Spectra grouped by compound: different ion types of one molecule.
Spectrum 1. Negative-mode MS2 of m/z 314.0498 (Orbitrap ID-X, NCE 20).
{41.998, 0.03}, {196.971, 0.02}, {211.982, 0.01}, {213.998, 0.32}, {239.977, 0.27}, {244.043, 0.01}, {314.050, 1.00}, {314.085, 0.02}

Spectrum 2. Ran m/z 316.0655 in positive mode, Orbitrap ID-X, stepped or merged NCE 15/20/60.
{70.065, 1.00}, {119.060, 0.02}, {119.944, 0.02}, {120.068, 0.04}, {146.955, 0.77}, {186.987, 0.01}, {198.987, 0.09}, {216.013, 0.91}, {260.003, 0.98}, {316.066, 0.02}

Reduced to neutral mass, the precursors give 315.0571 from 314.0498 as [M-H]-; 315.0582 from 316.0655 as [M+H]+.
{"formula": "C12H18BrN3O2", "fragments": "from the [M-H]- precursor, 239.977 C8H7BrN3O-, 213.998 C7H9BrN3-, 41.998 CNO-", "smiles": "CC(C)(C)OC(=O)N1CCCC1c1ncc(Br)[nH]1"}
